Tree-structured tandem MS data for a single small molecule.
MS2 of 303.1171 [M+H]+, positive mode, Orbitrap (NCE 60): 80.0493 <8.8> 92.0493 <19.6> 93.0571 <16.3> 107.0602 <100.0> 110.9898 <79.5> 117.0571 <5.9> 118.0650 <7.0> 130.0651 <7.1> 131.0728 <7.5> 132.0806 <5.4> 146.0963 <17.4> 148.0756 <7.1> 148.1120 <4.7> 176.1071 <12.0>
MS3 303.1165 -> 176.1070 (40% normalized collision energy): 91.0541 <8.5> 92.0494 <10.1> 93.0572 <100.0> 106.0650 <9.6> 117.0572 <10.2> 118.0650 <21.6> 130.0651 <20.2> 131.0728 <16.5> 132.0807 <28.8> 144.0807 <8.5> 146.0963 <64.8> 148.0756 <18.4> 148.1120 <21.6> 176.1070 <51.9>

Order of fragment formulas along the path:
C16H19N2O2S+ -(C5H5NOS)-> C11H14NO+
What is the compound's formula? C16H18N2O2S
Write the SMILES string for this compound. O=C(NC(c1cccnc1)C1CCOCC1)c1ccsc1
